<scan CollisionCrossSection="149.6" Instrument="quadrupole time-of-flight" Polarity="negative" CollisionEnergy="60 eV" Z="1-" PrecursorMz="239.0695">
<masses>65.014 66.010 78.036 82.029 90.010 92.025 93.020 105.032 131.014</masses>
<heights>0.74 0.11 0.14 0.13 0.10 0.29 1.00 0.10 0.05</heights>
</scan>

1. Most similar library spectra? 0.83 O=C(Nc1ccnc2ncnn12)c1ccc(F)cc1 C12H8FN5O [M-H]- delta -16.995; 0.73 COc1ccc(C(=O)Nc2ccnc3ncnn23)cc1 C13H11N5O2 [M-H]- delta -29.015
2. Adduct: [M-H]-
3. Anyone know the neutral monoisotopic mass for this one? 240.0760
4. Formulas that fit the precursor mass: C9H17ClO5 (+1.4 ppm), C11H8N6O (+3.4 ppm), C7H14ClFN4O2 (-9.0 ppm); 23 CHNOPSFCl formulas within 10 ppm
5. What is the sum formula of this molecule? C11H8N6O
6. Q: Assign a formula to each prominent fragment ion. 78.036 C5H4N-
7. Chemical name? N-{[1,2,4]triazolo[1,5-a]pyrimidin-7-yl}pyridine-3-carboxamide
8. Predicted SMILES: O=C(Nc1ccnc2ncnn12)c1cccnc1
